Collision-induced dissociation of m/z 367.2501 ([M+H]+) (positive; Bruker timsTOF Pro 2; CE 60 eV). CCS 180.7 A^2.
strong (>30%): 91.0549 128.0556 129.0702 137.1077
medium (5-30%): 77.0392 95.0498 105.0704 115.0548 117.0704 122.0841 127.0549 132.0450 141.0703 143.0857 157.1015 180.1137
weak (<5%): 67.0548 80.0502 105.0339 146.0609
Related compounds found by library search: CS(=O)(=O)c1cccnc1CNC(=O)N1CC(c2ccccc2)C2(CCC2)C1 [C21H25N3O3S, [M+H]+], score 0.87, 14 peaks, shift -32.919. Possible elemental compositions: C22H30N4O (+2.4 ppm), C22H38S2 (+3.6 ppm), C17H30F4N4 (+5.9 ppm), C19H36F2O2S (+6.6 ppm); 27 CHNOPSFCl formulas within 10 ppm. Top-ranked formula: C22H30N4O. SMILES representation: Cc1nn(C)c(C)c1CCNC(=O)N1CC(c2ccccc2)C2CCCC21.
